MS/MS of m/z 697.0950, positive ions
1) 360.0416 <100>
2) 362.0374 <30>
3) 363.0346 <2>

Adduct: [2M+Na]+
Neutral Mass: 337.0517
Formula: C16H13ClFNO4
Instrument: Bruker timsTOF Pro 2
Collision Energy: 20 eV
Ccs: 242.5
